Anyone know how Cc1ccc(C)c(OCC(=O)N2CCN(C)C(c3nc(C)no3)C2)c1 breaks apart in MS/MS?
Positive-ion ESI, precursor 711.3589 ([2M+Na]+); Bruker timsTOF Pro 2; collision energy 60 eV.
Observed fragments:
m/z|abundance|annotation
153.113|0.18|C7H13N4+
163.084|0.23|C7H12N2NaO+
185.155|0.02|
261.161|0.15|
283.143|1.00|C15H20N2NaO2+
Ion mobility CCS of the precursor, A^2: 265.3
